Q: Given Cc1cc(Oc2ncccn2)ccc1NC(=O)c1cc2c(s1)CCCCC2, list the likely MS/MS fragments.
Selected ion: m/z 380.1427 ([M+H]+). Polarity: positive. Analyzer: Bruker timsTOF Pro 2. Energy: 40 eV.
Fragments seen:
large (over 30%): 179.0533
medium (5 to 30%): 97.0109 153.0736 181.0503 200.0822
small (up to 5%): 107.0497 185.0712 228.0775 256.1158 380.1428
Collision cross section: 201.2
